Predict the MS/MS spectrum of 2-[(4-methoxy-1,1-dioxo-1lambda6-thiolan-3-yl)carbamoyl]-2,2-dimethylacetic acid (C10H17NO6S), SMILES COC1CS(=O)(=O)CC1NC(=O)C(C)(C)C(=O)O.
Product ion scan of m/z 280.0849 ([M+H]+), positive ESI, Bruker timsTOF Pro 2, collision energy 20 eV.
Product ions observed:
234.080:100 262.075:54 206.085:27 69.034:11 166.053:10 192.035:9 236.074:5 280.083:4 202.056:4 87.045:3 207.093:3
CCS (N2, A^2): 156.6
